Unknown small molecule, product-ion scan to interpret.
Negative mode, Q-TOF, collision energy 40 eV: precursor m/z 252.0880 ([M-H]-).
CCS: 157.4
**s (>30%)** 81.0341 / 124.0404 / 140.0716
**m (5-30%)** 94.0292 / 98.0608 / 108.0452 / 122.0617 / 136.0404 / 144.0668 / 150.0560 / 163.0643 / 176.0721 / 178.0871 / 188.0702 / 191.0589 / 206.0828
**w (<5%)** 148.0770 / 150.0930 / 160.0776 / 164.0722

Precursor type [M-H]-; M(neutral) = 252.0880 + 1.0073 = 253.0953 Da.
There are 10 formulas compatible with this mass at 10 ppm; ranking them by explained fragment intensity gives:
C12H15NO5 +1.0 ppm, 100%
C10H12FN5O2 -8.8 ppm, 100%
C13H11N5O -4.3 ppm, 84%
Candidate C12H15NO5 preferred (+1.0 ppm, RDBE 6); candidates such as C10H12FN5O2 achieve the same coverage only with more heteroatom kinds.
Proposed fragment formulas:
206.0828 C11H12NO3-, loss of formic acid (or H2O + CO) (CH2O2)
191.0589 C10H9NO3-, loss of C2H5O2
144.0668 C6H10NO3-, loss of C6H4O2
140.0716 C7H10NO2-, loss of C5H4O3
136.0404 C7H6NO2-, loss of C5H8O3
124.0404 C6H6NO2-, loss of C6H8O3
122.0617 C7H8NO-, loss of C5H6O4
108.0452 C6H6NO-, loss of C6H8O4
81.0341 C5H5O-, loss of C7H9NO4
The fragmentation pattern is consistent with Cc1occc1C(=O)N1CCCC(O)(C(=O)O)C1, formula C12H15NO5.
